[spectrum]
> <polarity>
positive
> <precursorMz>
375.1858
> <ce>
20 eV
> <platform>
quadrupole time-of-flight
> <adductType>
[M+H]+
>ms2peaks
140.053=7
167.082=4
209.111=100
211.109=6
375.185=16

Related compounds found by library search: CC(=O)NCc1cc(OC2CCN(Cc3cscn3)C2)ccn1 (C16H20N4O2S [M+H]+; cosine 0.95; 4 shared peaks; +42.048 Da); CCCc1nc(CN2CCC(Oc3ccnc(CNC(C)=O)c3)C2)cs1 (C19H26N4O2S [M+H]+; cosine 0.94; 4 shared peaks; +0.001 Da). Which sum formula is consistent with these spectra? C19H26N4O2S. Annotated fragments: 209.111 C11H17N2S+, 167.082 C8H11N2O2+, 140.053 C7H10NS+. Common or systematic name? N-({4-[(1-{[2-(propan-2-yl)-1,3-thiazol-4-yl]methyl}pyrrolidin-3-yl)oxy]pyridin-2-yl}methyl)acetamide. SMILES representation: CC(=O)NCc1cc(OC2CCN(Cc3csc(C(C)C)n3)C2)ccn1.
